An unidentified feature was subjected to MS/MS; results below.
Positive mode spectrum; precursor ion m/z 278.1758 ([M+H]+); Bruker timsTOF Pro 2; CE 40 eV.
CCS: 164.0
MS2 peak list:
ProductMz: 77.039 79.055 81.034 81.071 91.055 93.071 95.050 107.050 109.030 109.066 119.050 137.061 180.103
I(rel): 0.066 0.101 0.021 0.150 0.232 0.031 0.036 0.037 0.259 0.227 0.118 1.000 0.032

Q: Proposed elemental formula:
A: C16H23NO3
Q: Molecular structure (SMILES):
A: C1CN(C(=O)c2occc2C(C)C)C(CC2CC2)CO1
